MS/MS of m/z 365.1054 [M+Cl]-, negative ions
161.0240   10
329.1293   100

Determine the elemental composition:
C13H22N4O4S
Can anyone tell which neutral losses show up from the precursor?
ClH (hydrogen chloride) to 329.1293
Which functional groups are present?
amide; sulfonamide; pyrazole
Enter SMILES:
CN(CC(=O)Nc1cnn(CC2CCOCC2)c1)S(C)(=O)=O
Which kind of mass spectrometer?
Orbitrap ID-X
CE:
NCE 20
